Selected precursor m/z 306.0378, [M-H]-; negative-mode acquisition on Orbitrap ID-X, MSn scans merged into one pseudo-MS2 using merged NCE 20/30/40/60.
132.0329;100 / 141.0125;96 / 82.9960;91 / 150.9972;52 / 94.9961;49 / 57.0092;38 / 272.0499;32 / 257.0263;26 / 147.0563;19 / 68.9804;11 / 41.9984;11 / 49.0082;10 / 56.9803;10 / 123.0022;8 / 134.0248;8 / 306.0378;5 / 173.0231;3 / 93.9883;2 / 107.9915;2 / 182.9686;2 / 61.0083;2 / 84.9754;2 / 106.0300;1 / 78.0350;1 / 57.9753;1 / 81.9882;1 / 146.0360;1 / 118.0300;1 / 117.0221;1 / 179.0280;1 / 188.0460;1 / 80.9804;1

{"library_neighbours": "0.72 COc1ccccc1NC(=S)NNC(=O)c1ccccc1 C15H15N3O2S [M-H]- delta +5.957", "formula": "C13H13N3O2S2", "fragments": "141.0125 C5H5N2OS-; 123.0022 C5H3N2S-; 94.9961 C5H3S-; 82.9960 C4H3S-; 57.0092 CHN2O-; 41.9984 CNO-", "smiles": "S=C(NNC(=O)c1cccs1)Nc1ccc(OC)cc1", "name": "1-(4-methoxyphenyl)-3-(thiophene-2-carbonylamino)thiourea"}
